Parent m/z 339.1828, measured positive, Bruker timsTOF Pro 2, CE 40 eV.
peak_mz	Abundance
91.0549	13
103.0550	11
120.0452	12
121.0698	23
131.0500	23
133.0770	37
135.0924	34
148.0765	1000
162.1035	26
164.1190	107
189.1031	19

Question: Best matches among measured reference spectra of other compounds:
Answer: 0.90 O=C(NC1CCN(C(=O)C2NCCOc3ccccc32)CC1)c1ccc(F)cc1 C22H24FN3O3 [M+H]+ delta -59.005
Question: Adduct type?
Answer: [M+H]+
Question: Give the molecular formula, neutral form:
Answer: C19H22N4O2
Question: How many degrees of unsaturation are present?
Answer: 11
Question: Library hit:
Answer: 5-{1-methyl-1H,2H,3H,4H,5H-pyrido[2,3-e][1,4]diazepine-4-carbonyl}-2,3,4,5-tetrahydro-1,4-benzoxazepine
Question: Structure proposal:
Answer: CN1CCN(C(=O)C2NCCOc3ccccc32)Cc2cccnc21
